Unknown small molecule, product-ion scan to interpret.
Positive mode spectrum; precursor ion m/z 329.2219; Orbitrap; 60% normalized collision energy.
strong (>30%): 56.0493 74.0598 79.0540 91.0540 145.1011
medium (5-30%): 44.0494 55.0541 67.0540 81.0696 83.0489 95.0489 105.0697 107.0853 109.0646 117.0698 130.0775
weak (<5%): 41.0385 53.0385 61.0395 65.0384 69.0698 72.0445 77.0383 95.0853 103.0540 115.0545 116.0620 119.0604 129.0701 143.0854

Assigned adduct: [M+H]+. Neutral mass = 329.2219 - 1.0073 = 328.2146 Da.
Considering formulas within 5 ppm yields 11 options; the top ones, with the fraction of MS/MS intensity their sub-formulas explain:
C20H28N2O2 -1.4 ppm, 100%
C13H25FN8O +3.3 ppm, 99%
C13H28N8S -3.5 ppm, 82%
C17H29FN2O3 -4.9 ppm, 77%
Most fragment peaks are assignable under C20H28N2O2, so it is kept (-1.4 ppm, RDBE 8).
Proposed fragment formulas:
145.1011 C11H13+, loss of C9H16N2O2
117.0698 C9H9+, loss of C11H20N2O2
91.0540 C7H7+, loss of C13H22N2O2; benzyl/tropylium
79.0540 C6H7+, loss of C14H22N2O2
74.0598 C3H8NO+, loss of C17H21NO
56.0493 C3H6N+, loss of C17H23NO2
44.0494 C2H6N+, loss of C18H23NO2
Structural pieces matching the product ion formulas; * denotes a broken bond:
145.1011 *C1CC(C)(C)c2ccccc21
117.0698 *c1ccccc1C(*)(C)C
79.0540 *c1ccccc1*
The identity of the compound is CC1(C)CC(NC(=O)NC2CCOC(C3CC3)C2)c2ccccc21, formula C20H28N2O2.
Note: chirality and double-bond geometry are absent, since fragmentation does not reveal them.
